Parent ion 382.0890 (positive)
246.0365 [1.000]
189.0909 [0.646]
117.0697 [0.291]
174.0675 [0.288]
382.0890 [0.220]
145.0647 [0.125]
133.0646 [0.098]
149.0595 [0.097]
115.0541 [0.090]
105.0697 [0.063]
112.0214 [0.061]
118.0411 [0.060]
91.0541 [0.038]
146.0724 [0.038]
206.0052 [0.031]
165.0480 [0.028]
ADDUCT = [M+H]+
FORMULA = C16H19N3O4S2
FRAGMENTS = 246.0365 C8H12N3O2S2+; 189.0909 C12H13O2+; 174.0675 C11H10O2+; 145.0647 C10H9O+; 117.0697 C9H9+
SMILES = Cc1nc(N2CCCC2c2ccc3c(c2)OCCO3)sc1S(N)(=O)=O
INSTRUMENT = Orbitrap ID-X
COLLISION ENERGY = NCE 20/30/60 merged
